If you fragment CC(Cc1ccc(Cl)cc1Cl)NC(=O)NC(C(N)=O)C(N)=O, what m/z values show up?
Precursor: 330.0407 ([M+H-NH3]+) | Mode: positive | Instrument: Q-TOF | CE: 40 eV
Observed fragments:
# s (30-100%)
73.0400 [C2H5N2O+]
# m (5-30%)
158.9764 [C7H5Cl2+]	160.9661	72.0436 [C3H6NO+]
# w (0-5%)
127.0176
CCS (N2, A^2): 162.4
